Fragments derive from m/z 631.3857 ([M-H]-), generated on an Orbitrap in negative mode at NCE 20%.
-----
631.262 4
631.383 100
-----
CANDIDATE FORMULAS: C36H56O9 (+0.9 ppm), C28H57ClF3N6O2P (+1.3 ppm), C31H56F4O8 (+2.9 ppm); 151 CHNOPSFCl formulas within 5 ppm
FORMULA: C36H56O9
PRECURSOR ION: C36H55O9-
